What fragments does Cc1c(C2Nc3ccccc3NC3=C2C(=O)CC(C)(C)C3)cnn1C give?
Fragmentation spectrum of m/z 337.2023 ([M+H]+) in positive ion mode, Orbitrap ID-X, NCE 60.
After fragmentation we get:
83.0490 <48> [C5H7O+] | 119.0603 <26> [C7H7N2+] | 130.0651 <22> [C9H8N+] | 133.0760 <61> [C8H9N2+] | 156.0682 <25> [C10H8N2+] | 157.0761 <209> [C10H9N2+] | 185.0710 <999> [C11H9N2O+] | 241.1338 <748> [C15H17N2O+]
